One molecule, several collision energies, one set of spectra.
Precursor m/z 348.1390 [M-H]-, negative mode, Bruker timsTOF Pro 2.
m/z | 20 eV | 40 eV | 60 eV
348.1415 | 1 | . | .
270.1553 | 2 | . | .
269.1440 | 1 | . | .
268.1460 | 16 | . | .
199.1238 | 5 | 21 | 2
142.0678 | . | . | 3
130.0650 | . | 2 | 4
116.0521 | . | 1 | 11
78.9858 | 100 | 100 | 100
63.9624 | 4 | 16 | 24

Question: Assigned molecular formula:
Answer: C17H23N3O3S
Question: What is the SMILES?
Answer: CN(CC(=O)N1CCCCC1c1cc2ccccc2[nH]1)S(C)(=O)=O
Question: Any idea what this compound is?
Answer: N-{2-[2-(1H-indol-2-yl)piperidin-1-yl]-2-oxoethyl}-N-methylmethanesulfonamide
